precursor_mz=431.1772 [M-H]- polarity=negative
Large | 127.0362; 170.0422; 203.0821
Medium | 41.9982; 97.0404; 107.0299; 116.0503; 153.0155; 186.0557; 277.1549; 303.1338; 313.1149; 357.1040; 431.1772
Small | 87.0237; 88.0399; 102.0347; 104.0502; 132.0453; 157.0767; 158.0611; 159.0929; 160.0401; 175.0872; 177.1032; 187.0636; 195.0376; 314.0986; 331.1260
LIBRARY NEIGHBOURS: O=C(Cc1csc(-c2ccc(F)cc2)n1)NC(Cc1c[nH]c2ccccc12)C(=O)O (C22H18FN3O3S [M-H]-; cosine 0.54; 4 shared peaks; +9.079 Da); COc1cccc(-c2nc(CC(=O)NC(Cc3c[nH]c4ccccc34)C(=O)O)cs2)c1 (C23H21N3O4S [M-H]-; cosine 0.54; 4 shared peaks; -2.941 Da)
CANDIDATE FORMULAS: C18H35ClFO6P (+0.2 ppm), C18H35ClF2N2OS2 (-0.6 ppm), C23H26F2N2O4 (-3.7 ppm), C24H30FO4P (-4.9 ppm); 84 CHNOPSFCl formulas within 5 ppm
FORMULA: C23H26F2N2O4
RDBE: 11
CLASS: Carboxylic acids and derivatives / Amino acids, peptides, and analogues
SMILES: c1(CC(=O)NC(C)C(=O)NC(C(=O)OC(C)(C)C)c2ccccc2)cc(F)cc(F)c1
NAME: dapt
INSTRUMENT: Orbitrap ID-X
COLLISION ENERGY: NCE 20/30/60 merged
